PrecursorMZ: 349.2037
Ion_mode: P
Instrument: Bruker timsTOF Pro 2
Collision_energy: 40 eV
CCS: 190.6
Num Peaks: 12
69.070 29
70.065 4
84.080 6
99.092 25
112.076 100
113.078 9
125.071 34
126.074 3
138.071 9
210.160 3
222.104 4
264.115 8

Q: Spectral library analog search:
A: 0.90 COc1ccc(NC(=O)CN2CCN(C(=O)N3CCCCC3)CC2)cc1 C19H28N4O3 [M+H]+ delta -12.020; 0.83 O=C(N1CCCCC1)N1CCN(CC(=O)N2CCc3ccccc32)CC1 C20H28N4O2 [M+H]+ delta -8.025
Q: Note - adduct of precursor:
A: [M+H]+
Q: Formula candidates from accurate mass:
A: C18H25FN4O2 (+0.8 ppm), C13H26ClFN8 (+3.2 ppm), C18H28N4OS (-5.6 ppm); 32 CHNOPSFCl formulas within 10 ppm
Q: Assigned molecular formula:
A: C18H25FN4O2
Q: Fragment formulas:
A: 264.115 C13H15FN3O2+, 125.071 C6H9N2O+, 112.076 C6H10NO+, 99.092 C5H11N2+, 69.070 C5H9+
Q: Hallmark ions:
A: 84.080 = tetrahydropyridinium (piperidine type)
Q: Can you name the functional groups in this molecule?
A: amide, tertiary amine, urea, benzene ring, piperidine, piperazine, aryl fluoride
Q: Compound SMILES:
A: Fc1ccc(NC(=O)CN2CCN(C(=O)N3CCCCC3)CC2)cc1
